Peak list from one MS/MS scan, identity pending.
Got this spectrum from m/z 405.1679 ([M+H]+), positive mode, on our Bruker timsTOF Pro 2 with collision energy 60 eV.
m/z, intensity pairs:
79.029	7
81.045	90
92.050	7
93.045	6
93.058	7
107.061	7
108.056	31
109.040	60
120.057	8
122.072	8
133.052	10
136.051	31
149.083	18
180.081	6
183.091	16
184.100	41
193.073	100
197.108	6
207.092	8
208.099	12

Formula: C21H20N6O3
Smiles: Cn1c(=O)c2c(ncn2CC(=O)Nc2ccc(Nc3ccccc3)cc2)n(C)c1=O
